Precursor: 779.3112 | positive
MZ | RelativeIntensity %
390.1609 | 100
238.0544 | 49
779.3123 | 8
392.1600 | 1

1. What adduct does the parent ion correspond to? [2M+H]+
2. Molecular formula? C18H23N5O3S
3. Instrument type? Bruker timsTOF Pro 2
4. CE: stepped 20/40/60 eV
5. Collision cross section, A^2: 266.9
